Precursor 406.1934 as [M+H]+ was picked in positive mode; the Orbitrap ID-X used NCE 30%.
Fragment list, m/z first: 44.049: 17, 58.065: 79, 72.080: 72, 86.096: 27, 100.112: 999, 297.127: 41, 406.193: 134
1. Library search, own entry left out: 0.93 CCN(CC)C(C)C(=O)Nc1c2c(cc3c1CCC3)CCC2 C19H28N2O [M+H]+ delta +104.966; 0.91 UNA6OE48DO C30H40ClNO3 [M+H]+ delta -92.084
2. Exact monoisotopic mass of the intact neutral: 405.1859
3. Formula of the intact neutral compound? C26H28ClNO
4. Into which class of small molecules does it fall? Phenylpropanoids and polyketides / Stilbenes
5. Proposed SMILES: CCN(CC)CCOc1ccc(C(=C(Cl)c2ccccc2)c2ccccc2)cc1
6. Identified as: Enclomiphene
